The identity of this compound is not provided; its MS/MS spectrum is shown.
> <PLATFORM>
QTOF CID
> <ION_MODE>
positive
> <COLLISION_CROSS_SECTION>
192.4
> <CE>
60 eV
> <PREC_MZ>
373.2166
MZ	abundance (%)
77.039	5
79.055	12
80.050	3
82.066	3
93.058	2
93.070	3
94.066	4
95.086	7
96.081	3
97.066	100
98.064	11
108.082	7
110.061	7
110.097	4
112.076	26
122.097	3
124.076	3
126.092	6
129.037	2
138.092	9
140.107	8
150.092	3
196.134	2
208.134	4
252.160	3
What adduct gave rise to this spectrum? [M+H]+. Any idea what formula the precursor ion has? C18H33N2O4S+. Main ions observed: 140.107 C8H14NO+; 138.092 C8H12NO+; 112.076 C6H10NO+; 97.066 C6H9O+; 79.055 C6H7+. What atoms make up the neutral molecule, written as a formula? C18H32N2O4S. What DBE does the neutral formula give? 4. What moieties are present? amide, morpholine. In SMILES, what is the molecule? CCN=S1(=O)CCC2(CC1)CN(C(=O)C1C(C)OC(C)C1C)CCO2.
